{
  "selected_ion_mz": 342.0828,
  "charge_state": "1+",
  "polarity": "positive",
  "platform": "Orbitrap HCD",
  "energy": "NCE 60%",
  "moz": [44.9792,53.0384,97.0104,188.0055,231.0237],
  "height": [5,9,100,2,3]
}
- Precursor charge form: [M+H]+
- Provide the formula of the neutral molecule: C15H19NO4S2
- Identify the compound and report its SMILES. N(Cc1cccs1)S(=O)(=O)c1cc(OCC)ccc1OCC
